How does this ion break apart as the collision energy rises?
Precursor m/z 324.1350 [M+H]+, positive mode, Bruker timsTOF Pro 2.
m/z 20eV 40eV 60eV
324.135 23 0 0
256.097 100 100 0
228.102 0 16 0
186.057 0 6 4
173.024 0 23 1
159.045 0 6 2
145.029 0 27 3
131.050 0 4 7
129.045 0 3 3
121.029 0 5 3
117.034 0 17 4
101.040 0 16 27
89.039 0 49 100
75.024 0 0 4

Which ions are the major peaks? 256.097 C15H14NO3+; 228.102 C14H14NO2+; 173.024 C10H5O3+; 145.029 C9H5O2+; 117.034 C8H5O+; 101.040 C8H5+. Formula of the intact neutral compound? C18H17N3O3. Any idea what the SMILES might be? O=C(c1cc(=O)c2ccccc2o1)N1CCCC1Cn1cccn1.
